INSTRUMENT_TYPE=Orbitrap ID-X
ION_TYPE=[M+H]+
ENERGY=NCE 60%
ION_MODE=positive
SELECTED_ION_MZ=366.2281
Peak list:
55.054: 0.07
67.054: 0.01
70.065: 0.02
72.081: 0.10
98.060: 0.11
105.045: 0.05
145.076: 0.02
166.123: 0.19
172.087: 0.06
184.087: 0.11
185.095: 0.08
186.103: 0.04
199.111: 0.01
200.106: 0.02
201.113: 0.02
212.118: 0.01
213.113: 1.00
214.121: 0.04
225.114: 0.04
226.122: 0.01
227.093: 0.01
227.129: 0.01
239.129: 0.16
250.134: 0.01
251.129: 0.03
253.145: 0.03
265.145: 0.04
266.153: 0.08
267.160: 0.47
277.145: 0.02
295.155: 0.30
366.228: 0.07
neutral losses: C4H9N (pyrrolidine) to 295.155
formula: C21H27N5O
smiles: C1CCCN1C(=O)C1CCN(c2cc(CC)nc(-c3ccccn3)n2)CC1
